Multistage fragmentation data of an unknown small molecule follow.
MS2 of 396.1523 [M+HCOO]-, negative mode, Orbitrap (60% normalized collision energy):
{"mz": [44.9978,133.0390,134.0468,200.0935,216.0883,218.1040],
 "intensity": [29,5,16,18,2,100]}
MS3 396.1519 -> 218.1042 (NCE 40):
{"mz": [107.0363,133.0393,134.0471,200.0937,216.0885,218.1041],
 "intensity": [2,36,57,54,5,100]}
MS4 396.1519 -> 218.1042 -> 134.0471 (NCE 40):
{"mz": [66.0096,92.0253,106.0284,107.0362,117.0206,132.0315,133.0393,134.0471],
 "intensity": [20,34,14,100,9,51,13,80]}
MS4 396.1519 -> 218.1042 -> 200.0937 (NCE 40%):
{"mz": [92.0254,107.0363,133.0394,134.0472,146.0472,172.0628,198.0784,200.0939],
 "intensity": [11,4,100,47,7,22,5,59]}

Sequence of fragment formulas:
C16H22N5O7- -(C6H10O6)-> C10H12N5O- -(C5H8O)-> C5H4N5-
C16H22N5O7- -(C6H10O6)-> C10H12N5O- -(H2O)-> C10H10N5-
{"formula": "C15H21N5O5", "smiles": "C1(O)C(O)C(CO)OC1n1cnc2c(NC3CCCC3O)ncnc21", "name": "N-2-Hydroxycyclopentyladenosine"}
